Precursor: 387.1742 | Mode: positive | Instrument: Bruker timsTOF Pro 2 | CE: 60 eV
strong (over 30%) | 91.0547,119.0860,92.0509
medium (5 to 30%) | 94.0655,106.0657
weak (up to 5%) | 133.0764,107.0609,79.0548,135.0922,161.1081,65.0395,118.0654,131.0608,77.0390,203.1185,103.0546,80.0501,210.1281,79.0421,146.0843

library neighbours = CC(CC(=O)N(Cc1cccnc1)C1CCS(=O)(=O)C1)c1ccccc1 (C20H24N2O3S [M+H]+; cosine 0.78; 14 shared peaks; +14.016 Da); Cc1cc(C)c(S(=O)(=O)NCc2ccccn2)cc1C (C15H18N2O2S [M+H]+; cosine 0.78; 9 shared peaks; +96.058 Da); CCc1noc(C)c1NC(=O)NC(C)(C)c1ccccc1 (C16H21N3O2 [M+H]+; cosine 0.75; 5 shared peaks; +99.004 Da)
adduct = [M+H]+
formula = C21H26N2O3S
precursor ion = C21H27N2O3S+
groups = amide; sulfone; benzene ring; pyridine
smiles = CC(C)(CC(=O)N(Cc1cccnc1)C1CCS(=O)(=O)C1)c1ccccc1
